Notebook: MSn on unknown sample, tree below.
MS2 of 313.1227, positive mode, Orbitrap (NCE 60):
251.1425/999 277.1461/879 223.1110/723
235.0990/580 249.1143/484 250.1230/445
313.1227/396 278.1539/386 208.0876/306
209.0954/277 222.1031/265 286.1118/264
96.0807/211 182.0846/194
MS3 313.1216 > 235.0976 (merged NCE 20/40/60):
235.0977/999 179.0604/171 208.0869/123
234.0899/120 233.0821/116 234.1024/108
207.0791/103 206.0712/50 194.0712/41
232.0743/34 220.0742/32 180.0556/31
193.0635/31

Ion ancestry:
C17H18ClN4+ -(C3H7Cl)-> C14H11N4+
{"adduct": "[M+H]+", "formula": "C17H17ClN4", "smiles": "c1ccc(Cl)c(-c2cnn3c(N4CCCC4)cc(C)nc23)c1"}
